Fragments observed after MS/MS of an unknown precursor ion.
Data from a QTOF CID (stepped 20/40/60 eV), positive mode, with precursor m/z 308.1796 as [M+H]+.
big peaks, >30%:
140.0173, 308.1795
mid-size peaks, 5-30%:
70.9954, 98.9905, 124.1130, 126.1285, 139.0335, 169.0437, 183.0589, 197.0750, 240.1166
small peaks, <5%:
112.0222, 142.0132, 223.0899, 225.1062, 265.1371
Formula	C16H25N3OS
Groups	amide; tertiary amine; thiazole
Smiles	Cc1nc(C(=O)N2CCCN(C3CCCC3)CC2)c(C)s1
